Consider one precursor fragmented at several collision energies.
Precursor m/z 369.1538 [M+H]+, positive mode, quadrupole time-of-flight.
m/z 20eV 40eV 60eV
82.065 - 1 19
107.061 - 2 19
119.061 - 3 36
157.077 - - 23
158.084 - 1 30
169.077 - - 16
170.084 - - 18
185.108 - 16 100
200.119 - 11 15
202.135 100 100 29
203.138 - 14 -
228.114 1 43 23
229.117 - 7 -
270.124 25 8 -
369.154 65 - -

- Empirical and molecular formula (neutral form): C17H19F3N4O2
- Putative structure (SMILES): O=C(CC(=O)N1CCC(c2nc3ccccc3[nH]2)CC1)NCC(F)(F)F
